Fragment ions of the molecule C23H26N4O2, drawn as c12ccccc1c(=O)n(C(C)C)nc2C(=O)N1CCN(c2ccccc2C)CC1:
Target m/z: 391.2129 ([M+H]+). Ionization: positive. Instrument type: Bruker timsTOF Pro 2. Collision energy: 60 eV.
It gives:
89.039 3 C7H5+
90.035 39 C6H4N+
102.035 21 C7H4N+
117.046 35 C7H5N2+
130.031 60 C8H4NO+
145.041 100 C8H5N2O+
173.036 13 C9H5N2O2+
CCS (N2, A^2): 200.2
